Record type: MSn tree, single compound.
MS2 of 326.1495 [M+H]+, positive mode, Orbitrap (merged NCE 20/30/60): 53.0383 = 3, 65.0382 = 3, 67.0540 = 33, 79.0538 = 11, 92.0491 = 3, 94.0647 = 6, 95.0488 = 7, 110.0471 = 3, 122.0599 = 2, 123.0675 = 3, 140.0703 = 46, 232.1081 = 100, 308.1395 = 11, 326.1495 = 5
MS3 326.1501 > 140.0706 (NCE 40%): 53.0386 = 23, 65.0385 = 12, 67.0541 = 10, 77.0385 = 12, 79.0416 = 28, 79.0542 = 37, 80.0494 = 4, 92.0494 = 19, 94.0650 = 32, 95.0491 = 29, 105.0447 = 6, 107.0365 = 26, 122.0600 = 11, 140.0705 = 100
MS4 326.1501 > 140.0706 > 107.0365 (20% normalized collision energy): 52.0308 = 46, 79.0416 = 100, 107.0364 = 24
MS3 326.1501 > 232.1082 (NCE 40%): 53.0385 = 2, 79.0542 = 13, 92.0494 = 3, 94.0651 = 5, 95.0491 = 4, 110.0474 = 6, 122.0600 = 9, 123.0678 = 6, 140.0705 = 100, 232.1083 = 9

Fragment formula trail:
C18H20N3O3+ -(C6H6O)-> C12H14N3O2+
Question: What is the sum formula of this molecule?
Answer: C18H19N3O3
Question: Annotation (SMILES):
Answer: c1ccc(NC(=O)C2CC=CC2)c(=O)n1Cc1cccc(OC)n1
